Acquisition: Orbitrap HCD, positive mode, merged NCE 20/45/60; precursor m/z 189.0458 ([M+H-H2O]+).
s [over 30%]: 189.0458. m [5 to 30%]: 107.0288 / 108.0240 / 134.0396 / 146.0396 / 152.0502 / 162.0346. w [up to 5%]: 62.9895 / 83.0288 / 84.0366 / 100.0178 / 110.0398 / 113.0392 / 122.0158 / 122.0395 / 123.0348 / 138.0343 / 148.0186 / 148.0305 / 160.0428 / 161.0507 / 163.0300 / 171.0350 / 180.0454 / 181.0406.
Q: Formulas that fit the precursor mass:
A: C10H7FN2O2 (-0.3 ppm), C7H11ClF4 (+2.7 ppm), C11H11O2P (-2.8 ppm), C5H8ClFN6 (+3.8 ppm), C5H10F4N2S (-4.8 ppm); 6 CHNOPSFCl formulas within 5 ppm
Q: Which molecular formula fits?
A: C10H7FN2O2
Q: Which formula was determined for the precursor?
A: C10H6FN2O+
Q: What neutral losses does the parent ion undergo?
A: H2O (water) to 171.0350
Q: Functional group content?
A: carboxylic acid, benzene ring, pyrazole, aryl fluoride
Q: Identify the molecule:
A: 5-FLUORO-2-(1H-PYRAZOL-1-YL)BENZOIC ACID
Q: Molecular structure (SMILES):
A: O=C(O)c1cc(F)ccc1-n1cccn1
